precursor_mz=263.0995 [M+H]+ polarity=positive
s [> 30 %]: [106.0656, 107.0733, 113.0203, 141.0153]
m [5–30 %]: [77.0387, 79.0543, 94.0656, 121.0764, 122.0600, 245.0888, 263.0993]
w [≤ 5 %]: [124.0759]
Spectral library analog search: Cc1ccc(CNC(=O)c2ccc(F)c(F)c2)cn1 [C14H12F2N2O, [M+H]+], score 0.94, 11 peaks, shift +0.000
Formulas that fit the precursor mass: C6H14ClF3N6 (+0.6 ppm), C14H12F2N2O (+1.7 ppm), C9H12F6N2 (+6.7 ppm), C9H18F3O3P (-8.9 ppm); 22 CHNOPSFCl formulas within 10 ppm
Candidate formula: C14H12F2N2O
Proposed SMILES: Cc1ccc(CNC(=O)c2cc(F)cc(F)c2)cn1
Compound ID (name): 3,5-difluoro-N-[(6-methylpyridin-3-yl)methyl]benzamide
MS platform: Bruker timsTOF Pro 2
Energy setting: 40 eV
CCS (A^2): 162.9
